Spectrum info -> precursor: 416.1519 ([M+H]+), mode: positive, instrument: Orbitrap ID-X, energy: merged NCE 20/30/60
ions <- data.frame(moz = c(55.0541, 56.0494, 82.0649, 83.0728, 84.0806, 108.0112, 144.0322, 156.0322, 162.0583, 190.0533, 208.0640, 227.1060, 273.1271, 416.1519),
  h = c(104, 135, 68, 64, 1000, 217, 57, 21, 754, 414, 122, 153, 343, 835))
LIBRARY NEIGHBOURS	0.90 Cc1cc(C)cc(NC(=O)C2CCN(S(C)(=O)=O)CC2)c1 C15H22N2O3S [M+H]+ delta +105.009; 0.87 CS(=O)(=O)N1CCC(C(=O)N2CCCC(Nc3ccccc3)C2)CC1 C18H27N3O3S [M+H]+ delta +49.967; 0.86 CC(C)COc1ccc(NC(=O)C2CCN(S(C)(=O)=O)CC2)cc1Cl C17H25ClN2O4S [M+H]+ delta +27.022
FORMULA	C17H26ClN5O3S
DIAGNOSTIC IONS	84.0806 = tetrahydropyridinium (piperidine type)
RDBE	7
GROUPS	amide, sulfonamide, piperidine, pyrimidine, aryl chloride
SMILES	CN(c1ncc(Cl)cn1)C1CCN(C(=O)C2CCN(S(C)(=O)=O)CC2)CC1
